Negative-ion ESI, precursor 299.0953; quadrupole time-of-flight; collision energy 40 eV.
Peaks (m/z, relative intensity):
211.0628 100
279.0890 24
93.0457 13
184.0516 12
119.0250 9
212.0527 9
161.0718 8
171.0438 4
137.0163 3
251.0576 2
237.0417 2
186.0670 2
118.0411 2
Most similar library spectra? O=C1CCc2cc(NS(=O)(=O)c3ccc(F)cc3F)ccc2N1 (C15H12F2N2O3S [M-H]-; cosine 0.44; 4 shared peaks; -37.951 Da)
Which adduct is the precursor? [M-H]-
Give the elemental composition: C15H13FN4O2
Which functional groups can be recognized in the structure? amide; pyridine; aryl fluoride
SMILES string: O=C(Nc1ccncc1F)c1ccnc(NC(=O)C2CC2)c1
